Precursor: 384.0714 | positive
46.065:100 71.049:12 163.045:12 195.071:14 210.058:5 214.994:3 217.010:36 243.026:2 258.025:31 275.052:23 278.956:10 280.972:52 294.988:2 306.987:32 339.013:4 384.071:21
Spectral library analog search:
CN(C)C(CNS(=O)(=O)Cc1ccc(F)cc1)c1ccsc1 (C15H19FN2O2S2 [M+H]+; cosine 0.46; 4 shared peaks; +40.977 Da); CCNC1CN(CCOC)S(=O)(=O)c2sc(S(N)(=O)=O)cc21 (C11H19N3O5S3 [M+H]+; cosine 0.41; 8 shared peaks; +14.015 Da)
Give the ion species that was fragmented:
[M+H]+
Mass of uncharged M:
383.0643
Q: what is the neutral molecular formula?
C12H21N3O5S3
Proposed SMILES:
CCNC1CN(CCCOC)S(=O)(=O)c2sc(S(N)(=O)=O)cc21
Title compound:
Brinzolamide
MS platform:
Orbitrap ID-X
Collision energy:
20% (normalized)
